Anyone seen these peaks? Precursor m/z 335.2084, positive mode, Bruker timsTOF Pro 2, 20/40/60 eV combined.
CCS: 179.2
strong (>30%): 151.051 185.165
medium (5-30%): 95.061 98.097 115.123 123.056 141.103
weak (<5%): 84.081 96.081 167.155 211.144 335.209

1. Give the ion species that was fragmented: [M+H]+
2. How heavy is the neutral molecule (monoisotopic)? 334.2005
3. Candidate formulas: C17H26N4O3 (+1.9 ppm), C17H34O2S2 (+3.3 ppm), C17H26F4N2 (-6.2 ppm), C13H22N10O (+9.9 ppm), C17H31FO3S (+10.0 ppm); 21 CHNOPSFCl formulas within 10 ppm
4. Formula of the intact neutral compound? C17H26N4O3
5. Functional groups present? amide, urea, pyridine, piperidine
6. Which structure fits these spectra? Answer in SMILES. CC(C)C(=O)NCC1CCCN(C(=O)Nc2cccn(C)c2=O)C1
